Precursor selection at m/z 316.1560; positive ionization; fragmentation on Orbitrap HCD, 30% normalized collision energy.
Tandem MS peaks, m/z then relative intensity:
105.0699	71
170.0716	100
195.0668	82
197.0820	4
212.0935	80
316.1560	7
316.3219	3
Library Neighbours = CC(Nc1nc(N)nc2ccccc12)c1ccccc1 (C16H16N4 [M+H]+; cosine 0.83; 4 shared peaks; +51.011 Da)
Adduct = [M+H]+
Candidate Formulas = C19H17N5 (+1.0 ppm), C11H21N7O2S (+3.1 ppm), C13H27F2NOS2 (-4.7 ppm), C18H22ClN3 (-4.8 ppm); 18 CHNOPSFCl formulas within 5 ppm
Formula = C19H17N5
Smiles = CC(N=C(NC#N)Nc1cccc2ncccc12)c1ccccc1
